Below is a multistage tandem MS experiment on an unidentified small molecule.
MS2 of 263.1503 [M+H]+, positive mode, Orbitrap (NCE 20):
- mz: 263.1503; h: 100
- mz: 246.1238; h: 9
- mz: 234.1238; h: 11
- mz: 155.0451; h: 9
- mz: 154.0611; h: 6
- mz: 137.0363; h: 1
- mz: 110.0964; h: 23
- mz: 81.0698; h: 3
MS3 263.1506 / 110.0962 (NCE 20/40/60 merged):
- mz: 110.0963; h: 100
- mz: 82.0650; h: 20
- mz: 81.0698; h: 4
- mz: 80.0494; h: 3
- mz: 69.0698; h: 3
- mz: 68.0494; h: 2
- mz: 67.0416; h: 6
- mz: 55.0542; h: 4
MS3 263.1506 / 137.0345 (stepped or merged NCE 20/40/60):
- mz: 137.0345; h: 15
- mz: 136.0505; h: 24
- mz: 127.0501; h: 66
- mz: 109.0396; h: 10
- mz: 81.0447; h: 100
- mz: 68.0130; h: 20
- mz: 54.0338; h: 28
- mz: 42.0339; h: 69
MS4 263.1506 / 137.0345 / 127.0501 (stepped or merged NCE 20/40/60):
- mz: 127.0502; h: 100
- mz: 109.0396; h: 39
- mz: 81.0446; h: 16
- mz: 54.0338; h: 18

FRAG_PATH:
C13H19N4O2+, minus C6H7N3O2 gives C7H12N+
C13H19N4O2+, minus C7H14N2 gives C6H5N2O2+
formula	C13H18N4O2
smiles	Cn1cc(C(=O)NC2CCNC23CCC3)ncc1=O
name	N-{5-azaspiro[3.4]octan-8-yl}-4-methyl-5-oxo-4,5-dihydropyrazine-2-carboxamide
